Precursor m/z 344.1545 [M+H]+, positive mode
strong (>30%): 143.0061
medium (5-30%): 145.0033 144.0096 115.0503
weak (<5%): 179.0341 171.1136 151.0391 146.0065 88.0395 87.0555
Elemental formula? C16H23ClFN3O2
Rings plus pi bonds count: 6
List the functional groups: amide; urea; benzene ring; aryl fluoride; aryl chloride
Deduced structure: CCC(C)NC(=O)C(C)NC(=O)N(C)Cc1ccc(Cl)c(F)c1
MS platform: Bruker timsTOF Pro 2
CE: 40 eV
CCS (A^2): 183.0
